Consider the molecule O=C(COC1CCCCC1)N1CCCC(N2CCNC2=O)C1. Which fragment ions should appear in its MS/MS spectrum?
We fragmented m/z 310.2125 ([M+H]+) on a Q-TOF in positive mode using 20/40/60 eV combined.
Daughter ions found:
84.0820|25 [C5H10N+]
96.0821|3 [C6H10N+]
99.0562|3 [C4H7N2O+]
142.0872|12 [C7H12NO2+]
153.1030|2 [C8H13N2O+]
170.1296|23 [C8H16N3O+]
210.1246|8 [C10H16N3O2+]
228.1350|100 [C10H18N3O3+]
310.2132|12 [C16H28N3O3+]
